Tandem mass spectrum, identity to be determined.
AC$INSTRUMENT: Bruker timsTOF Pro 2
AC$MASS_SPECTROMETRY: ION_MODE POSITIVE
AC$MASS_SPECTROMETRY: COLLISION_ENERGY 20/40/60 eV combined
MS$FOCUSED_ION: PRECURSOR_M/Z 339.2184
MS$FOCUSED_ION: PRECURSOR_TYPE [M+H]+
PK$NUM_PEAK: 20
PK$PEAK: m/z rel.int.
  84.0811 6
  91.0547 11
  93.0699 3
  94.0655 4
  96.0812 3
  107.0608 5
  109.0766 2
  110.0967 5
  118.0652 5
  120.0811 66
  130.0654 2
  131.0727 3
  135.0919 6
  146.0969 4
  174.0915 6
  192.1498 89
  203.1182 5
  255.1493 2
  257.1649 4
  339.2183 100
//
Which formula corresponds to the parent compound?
C20H26N4O
Inferred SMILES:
O=C1C(N2CCC(c3c[nH]nc3C)CC2)CCN1c1ccc(C)cc1
